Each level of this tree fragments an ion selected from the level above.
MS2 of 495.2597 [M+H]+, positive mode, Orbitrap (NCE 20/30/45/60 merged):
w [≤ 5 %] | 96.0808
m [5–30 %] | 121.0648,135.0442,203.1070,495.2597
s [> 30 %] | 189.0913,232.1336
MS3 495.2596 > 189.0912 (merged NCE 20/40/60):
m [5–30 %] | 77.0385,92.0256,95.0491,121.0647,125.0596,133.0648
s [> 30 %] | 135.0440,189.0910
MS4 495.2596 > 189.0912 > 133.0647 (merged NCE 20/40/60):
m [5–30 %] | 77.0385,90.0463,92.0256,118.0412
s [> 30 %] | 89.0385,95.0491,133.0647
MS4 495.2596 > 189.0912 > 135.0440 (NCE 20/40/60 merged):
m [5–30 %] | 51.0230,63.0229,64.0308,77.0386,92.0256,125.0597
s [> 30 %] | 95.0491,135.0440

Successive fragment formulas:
C27H35N4O5+ -(C15H22N4O3)-> C12H13O2+ -(C3H4O)-> C9H9O+
C27H35N4O5+ -(C15H22N4O3)-> C12H13O2+ -(C4H6)-> C8H7O2+
What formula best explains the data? C27H34N4O5
Which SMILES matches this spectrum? c1(=O)[nH]c(CN(CC2CC2)C(=O)CN2CCC(C(=O)c3ccc(OC)cc3)CC2)nc2c1COCC2
Any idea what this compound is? NVP-TNKS656
